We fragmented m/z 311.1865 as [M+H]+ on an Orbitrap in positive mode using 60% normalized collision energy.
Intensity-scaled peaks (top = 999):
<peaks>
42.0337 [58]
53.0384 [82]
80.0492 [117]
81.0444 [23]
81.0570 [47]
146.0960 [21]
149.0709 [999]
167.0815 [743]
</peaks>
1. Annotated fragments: 149.0709 C8H9N2O+; 81.0570 C5H7N+; 80.0492 C5H6N+; 53.0384 C4H5+; 42.0337 C2H4N+
2. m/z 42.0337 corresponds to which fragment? C2H4N+
3. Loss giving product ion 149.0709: C10H14N2
4. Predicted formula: C18H22N4O
5. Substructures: amide; pyridine; piperidine; pyrazole
6. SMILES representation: Cn1nc(C(=O)N2CCC(c3ccccn3)CC2)cc1C1CC1
